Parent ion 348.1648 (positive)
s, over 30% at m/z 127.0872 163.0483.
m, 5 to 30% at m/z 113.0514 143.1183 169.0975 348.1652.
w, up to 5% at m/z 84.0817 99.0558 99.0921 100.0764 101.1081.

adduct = [M+H]+
candidate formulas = C14H20F3N5O2 (+1.8 ppm), C10H22N9O3P (-2.3 ppm), C11H24F3N5O2S (-7.9 ppm), C12H28F2N3O2PS (-9.4 ppm); 51 CHNOPSFCl formulas within 10 ppm
formula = C14H20F3N5O2
fragments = 169.0975 C8H13N2O2+, 163.0483 C6H6F3N2+, 143.1183 C7H15N2O+, 127.0872 C6H11N2O+, 101.1081 C5H13N2+, 100.0764 C5H10NO+, 84.0817 C5H10N+
smiles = CC(=O)N1CCCN(C(=O)NC(c2cnn(C)c2)C(F)(F)F)CC1
instrument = Bruker timsTOF Pro 2
collision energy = 20/40/60 eV combined
ccs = 171.1
